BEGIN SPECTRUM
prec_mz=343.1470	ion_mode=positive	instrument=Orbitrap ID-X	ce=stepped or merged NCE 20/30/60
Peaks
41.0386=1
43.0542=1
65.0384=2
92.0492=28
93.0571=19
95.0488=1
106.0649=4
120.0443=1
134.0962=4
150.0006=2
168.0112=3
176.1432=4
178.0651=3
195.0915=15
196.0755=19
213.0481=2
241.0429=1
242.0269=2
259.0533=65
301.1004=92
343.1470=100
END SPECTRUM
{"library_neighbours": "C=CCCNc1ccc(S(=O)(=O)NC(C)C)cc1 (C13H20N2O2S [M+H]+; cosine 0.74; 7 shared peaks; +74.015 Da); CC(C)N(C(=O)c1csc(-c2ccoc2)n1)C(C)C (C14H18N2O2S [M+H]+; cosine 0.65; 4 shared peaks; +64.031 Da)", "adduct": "[M+H]+", "candidate_formulas": "C19H22N2O2S (-1.4 ppm), C13H21F3N2O5 (-1.6 ppm), C14H25F2O5P (-3.0 ppm), C12H19FN8OS (+3.1 ppm); 30 CHNOPSFCl formulas within 5 ppm", "formula": "C19H22N2O2S", "neutral_losses": "C3H6 (propene) to 301.1004", "groups": "aniline nitrogen; sulfonamide; benzene ring", "smiles": "CC(C)c1cccc(C(C)C)c1NC1=NS(=O)(=O)c2ccccc21"}
